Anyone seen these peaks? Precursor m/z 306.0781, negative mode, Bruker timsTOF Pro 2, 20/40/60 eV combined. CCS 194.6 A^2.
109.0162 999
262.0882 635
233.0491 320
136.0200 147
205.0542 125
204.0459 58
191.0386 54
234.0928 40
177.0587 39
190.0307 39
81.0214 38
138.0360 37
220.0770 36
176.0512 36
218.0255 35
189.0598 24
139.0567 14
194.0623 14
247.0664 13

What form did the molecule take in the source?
[M-H]-
Candidate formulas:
C15H14FNO5 (-0.7 ppm), C11H13N7O2S (+0.8 ppm), C8H17ClF3N5S (+2.8 ppm), C18H13NO4 (+3.0 ppm), C16H10FN5O (-5.1 ppm); 50 CHNOPSFCl formulas within 10 ppm
From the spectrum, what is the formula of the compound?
C15H14FNO5
Can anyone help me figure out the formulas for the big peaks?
262.0882 C14H13FNO3-, 234.0928 C13H13FNO2-, 233.0491 C12H8FNO3-, 176.0512 C10H7FNO-, 138.0360 C7H5FNO-, 136.0200 C7H3FNO-
Top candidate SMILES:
CCOc1ccc(CNC(=O)c2ccc(C(=O)O)o2)cc1F
